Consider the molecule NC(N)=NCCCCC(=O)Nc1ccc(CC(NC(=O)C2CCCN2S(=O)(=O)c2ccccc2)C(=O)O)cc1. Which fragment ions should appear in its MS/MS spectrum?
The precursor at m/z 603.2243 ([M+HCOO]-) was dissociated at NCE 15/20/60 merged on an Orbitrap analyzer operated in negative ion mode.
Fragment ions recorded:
63.9620:11[O2S-] 64.9698:3[HO2S-] 93.0342:3 118.0659:13[C8H8N-] 141.0013:58[C6H5O2S-] 156.0122:4[C6H6NO2S-] 162.0559:6[C9H8NO2-] 182.0279:23[C8H8NO2S-] 205.1345:5[C12H17N2O-] 230.1300:3[C13H16N3O-] 329.1985:3[C18H25N4O2-] 557.2165:100[C26H33N6O6S-]
